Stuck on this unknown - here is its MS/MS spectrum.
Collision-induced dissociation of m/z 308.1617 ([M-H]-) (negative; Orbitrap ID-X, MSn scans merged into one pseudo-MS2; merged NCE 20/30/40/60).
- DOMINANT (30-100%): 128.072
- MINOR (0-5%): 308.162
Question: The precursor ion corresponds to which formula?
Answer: C15H22N3O4-
Question: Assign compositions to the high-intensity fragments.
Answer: 128.072 C6H10NO2-
Question: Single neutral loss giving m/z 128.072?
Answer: C9H12N2O2
Question: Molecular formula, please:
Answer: C15H23N3O4
Question: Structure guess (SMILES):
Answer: CC(C)(C)c1coc(CNC(=O)N2CCCC(C(=O)O)C2)n1
